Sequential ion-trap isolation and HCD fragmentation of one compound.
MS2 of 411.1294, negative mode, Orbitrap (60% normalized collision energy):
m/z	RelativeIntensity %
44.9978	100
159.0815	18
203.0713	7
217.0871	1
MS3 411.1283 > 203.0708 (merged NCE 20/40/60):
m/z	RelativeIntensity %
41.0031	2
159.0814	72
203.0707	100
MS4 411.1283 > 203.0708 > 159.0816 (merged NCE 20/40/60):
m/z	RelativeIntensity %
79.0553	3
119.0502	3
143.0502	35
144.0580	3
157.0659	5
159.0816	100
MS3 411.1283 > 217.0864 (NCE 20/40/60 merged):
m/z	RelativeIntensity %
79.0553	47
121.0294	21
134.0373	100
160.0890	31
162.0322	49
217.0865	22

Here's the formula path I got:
C19H23O10- -(C7H12O7)-> C12H11O3- -(CO2)-> C11H11O-
C19H23O10- -(C6H10O7)-> C13H13O3-
ADDUCT	[M+HCOO]-
FORMULA	C18H22O8
CLASS	Carbohydrates and carbohydrate conjugates
SMILES	C(O)C1OC(OC(=O)c2ccc3c(c2)CC(C(=C)C)O3)C(O)C(O)C1O
